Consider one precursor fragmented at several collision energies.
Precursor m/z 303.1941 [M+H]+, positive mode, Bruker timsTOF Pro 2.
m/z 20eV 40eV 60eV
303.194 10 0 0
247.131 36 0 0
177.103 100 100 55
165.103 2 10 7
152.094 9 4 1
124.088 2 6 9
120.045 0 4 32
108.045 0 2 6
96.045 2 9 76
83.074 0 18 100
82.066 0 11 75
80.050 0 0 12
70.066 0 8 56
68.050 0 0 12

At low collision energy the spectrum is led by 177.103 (C10H13N2O+); at high energy, 83.074 (C5H9N+) takes over.
{"fragments": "247.131 C11H15N6O+, 177.103 C10H13N2O+, 165.103 C9H13N2O+, 120.045 C7H6NO+, 96.045 C5H6NO+, 83.074 C5H9N+, 82.066 C5H8N+, 80.050 C5H6N+", "formula": "C15H22N6O", "name": "3-({1-[(1-tert-butyl-1H-1,2,3,4-tetrazol-5-yl)methyl]pyrrolidin-3-yl}oxy)pyridine", "smiles": "CC(C)(C)n1nnnc1CN1CCC(Oc2cccnc2)C1"}
